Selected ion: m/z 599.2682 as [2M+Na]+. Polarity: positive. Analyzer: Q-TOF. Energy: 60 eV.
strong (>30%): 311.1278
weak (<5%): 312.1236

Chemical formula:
C15H17FN4O
